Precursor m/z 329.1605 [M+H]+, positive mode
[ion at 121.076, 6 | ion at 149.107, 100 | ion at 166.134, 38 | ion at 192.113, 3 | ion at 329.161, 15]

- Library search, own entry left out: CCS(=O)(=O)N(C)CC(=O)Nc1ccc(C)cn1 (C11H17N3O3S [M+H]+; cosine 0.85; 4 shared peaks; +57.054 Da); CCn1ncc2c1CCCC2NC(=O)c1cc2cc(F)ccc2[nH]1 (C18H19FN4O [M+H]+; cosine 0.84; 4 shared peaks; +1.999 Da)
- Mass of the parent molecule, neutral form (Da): 328.1535
- State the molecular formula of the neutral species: C17H20N4O3
- Top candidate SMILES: Cn1nc(CNC(=O)Nc2ccc3c(c2)OCO3)c2c1CCCC2
- MS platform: Orbitrap ID-X
- CE: merged NCE 15/20/30/60
